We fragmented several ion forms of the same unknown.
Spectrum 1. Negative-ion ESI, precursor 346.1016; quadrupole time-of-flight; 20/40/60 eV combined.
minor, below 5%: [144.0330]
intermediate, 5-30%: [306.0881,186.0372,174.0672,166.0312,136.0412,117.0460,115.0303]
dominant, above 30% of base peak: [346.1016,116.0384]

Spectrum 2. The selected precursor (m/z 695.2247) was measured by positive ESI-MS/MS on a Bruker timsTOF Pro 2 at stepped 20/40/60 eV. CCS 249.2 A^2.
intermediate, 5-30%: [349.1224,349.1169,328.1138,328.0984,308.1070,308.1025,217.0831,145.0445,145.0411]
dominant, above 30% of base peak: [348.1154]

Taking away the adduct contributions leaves 347.1089 from 346.1016 as [M-H]-, 347.1087 from 695.2247 as [2M+H]+.
{"formula": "C17H15F2N3O3", "fragments": "from the [M-H]- precursor, 186.0372 C8H6F2NO2-; 174.0672 C9H8N3O-; 117.0460 C7H5N2-; 116.0384 C7H4N2-; 115.0303 C7H3N2-", "smiles": "COc1cc(CNC(=O)c2ccc3[nH]cnc3c2)ccc1OC(F)F"}
